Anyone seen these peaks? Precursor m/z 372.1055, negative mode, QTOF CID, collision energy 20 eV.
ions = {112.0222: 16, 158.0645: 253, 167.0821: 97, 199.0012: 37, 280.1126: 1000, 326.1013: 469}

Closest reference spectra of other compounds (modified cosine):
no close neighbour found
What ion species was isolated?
[M+HCOO]-
Based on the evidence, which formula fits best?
C14H21N3O2S2
Which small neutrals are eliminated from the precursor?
CH2O2 (formic acid from the adduct) to 326.1013
Structural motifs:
amide, thioether, thiazole
Annotated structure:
Cc1nc(C)c(C(=O)N2CSCC2C(=O)NC(C)(C)C)s1
